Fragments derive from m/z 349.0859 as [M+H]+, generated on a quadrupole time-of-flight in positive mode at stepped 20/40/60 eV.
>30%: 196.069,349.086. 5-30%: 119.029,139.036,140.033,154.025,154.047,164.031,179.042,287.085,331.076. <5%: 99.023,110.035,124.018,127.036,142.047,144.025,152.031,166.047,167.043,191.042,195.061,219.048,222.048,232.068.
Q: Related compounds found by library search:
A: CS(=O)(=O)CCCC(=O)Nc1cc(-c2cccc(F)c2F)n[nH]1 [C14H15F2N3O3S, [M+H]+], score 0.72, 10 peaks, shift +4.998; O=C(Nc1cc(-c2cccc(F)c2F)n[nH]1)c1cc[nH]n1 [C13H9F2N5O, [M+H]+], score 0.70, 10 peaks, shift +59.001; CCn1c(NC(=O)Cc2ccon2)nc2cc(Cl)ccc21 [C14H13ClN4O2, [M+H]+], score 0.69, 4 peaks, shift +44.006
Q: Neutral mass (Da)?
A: 348.0782
Q: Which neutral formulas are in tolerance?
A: C24H12O3 (-0.1 ppm), C14H10F2N6O3 (+1.1 ppm), C11H14ClF5N4O (+2.9 ppm), C14H18FO7P (+3.5 ppm); 112 CHNOPSFCl formulas within 10 ppm
Q: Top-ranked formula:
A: C14H10F2N6O3
Q: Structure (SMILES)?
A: O=C(Nc1cc(-c2cccc(F)c2F)n[nH]1)c1n[nH]c(C)c1[N+](=O)[O-]
Q: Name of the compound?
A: N-[3-(2,3-difluorophenyl)-1H-pyrazol-5-yl]-5-methyl-4-nitro-1H-pyrazole-3-carboxamide
